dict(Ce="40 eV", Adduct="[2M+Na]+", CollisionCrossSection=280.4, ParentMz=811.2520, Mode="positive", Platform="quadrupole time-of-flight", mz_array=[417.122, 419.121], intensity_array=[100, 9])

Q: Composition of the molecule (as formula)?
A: C17H22N4O5S
Q: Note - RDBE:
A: 9
